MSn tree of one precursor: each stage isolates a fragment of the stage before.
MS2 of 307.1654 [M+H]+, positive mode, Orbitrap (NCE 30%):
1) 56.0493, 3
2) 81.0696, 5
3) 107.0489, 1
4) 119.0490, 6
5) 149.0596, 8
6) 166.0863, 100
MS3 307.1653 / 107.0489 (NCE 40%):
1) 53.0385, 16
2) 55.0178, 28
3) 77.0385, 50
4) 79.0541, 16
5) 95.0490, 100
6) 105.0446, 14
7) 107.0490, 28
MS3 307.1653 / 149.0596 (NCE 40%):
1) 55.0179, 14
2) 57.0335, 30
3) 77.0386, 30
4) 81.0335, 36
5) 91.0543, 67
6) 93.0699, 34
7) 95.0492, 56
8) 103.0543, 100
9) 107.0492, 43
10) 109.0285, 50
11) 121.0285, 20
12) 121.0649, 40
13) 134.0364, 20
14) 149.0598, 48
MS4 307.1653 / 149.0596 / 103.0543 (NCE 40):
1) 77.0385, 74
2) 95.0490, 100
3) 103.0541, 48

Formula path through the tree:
C16H23N2O4+, minus C9H16N2O3 gives C7H7O+
C16H23N2O4+, minus C7H14N2O2 gives C9H9O2+, minus CH2O2 gives C8H7+
1. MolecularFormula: C16H22N2O4
2. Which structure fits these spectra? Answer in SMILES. O=C(NCC1COc2ccccc2O1)NC1CCC(O)CC1
